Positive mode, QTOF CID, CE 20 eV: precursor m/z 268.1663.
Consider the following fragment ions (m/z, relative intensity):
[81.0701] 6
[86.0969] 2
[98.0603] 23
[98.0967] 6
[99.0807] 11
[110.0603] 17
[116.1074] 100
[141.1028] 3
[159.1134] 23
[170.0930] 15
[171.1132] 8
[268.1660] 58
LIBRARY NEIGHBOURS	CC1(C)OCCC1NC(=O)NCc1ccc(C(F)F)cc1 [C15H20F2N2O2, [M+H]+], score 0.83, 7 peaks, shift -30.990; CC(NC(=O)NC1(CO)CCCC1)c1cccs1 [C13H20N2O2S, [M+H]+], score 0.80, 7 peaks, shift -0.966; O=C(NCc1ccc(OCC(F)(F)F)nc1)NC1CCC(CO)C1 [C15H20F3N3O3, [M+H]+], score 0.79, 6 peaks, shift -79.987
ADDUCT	[M+H]+
CANDIDATE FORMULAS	C10H22FN3O4 (-1.5 ppm), C13H21N3O3 (+2.7 ppm), C11H26NO4P (-3.4 ppm), C7H22N7O2P (+6.6 ppm), C13H21F4N (-7.4 ppm); 11 CHNOPSFCl formulas within 10 ppm
FORMULA	C13H21N3O3
PRECURSOR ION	C13H22N3O3+
FRAGMENTS	159.1134 C7H15N2O2+; 116.1074 C6H14NO+; 98.0603 C5H8NO+
GROUPS	urea
SMILES	Cc1noc(C)c1CNC(=O)NC1CCOC1(C)C
